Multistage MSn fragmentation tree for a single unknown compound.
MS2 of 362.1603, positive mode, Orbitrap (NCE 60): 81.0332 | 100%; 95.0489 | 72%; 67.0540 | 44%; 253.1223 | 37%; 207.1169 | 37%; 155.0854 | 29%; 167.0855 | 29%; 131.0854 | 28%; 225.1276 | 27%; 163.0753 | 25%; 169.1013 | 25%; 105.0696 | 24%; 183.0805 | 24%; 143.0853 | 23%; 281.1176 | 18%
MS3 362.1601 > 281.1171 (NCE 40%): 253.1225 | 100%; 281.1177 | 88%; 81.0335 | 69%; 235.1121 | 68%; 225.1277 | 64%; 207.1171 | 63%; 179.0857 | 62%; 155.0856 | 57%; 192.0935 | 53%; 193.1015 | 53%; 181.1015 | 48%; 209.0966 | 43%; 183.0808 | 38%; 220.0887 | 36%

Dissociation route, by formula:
C19H24NO6+ -(CH7NO3)-> C18H17O3+
{"adduct": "[M+NH4]+", "formula": "C19H20O6", "class": "Lactones / Gamma butyrolactones", "np_class": "Terpenoids > Diterpenoids", "name": "Teucrin A", "smiles": "CC1C(O)C2OC(=O)C3=C2C(CCC3)C12CC(c1ccoc1)OC2=O"}
